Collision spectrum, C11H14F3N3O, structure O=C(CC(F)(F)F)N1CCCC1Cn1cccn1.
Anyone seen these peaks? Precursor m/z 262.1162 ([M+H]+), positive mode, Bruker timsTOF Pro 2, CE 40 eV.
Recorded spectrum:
over 30%: m/z 84.081 [C5H10N+]; 194.079 [C8H11F3NO+]
5 to 30%: m/z 111.006 [C3H2F3O+]; 124.037 [C4H5F3N+]
up to 5%: m/z 82.066 [C5H8N+]; 83.011 [C2H2F3+]; 152.032 [C5H5F3NO+]
Collision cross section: 149.3
